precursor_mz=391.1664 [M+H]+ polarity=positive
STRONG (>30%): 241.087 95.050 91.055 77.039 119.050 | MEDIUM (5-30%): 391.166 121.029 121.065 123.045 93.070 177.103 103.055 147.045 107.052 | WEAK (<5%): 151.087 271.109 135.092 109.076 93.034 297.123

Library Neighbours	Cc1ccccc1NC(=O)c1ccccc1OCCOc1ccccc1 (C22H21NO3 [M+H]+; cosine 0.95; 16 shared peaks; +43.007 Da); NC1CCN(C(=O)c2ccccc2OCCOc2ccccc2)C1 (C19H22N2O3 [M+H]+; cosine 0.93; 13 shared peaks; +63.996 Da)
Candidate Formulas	C11H25F2N6O5P (-0.2 ppm), C23H22N2O4 (+3.0 ppm), C11H27ClN6O7 (-9.9 ppm); 122 CHNOPSFCl formulas within 10 ppm
Formula	C23H22N2O4
Precursor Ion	C23H23N2O4+
Rdbe	14
Name	N-(4-acetamidophenyl)-2-(2-phenoxyethoxy)benzamide
Smiles	CC(=O)Nc1ccc(NC(=O)c2ccccc2OCCOc2ccccc2)cc1
Instrument	Bruker timsTOF Pro 2
Collision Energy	20/40/60 eV combined
Ccs	193.2
